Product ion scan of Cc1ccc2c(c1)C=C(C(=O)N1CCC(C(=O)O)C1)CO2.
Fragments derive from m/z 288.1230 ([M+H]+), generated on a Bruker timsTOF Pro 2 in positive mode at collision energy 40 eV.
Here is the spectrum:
173.0603 ... 71% | 145.0656 ... 100% | 129.0708 ... 40% | 128.0634 ... 25% | 127.0550 ... 9% | 117.0701 ... 10% | 115.0552 ... 12% | 91.0548 ... 3%
CCS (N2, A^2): 168.6
